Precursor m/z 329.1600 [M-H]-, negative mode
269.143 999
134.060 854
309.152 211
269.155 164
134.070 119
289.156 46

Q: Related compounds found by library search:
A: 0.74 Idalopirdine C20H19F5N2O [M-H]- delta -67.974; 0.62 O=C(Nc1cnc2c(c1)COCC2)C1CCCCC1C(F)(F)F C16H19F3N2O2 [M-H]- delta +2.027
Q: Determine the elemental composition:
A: C15H21F3N4O
Q: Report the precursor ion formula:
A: C15H20F3N4O-
Q: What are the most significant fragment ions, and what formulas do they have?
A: 309.152 C15H19F2N4O-; 269.155 C13H19F2N4-; 134.070 C7H8N3-
Q: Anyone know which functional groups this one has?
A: amide, trifluoromethyl
Q: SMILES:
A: O=C(NCCc1nnc2n1CCC2)C1CCCCC1C(F)(F)F
Q: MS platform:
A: Bruker timsTOF Pro 2
Q: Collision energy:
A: 20/40/60 eV combined
Q: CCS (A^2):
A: 174.2
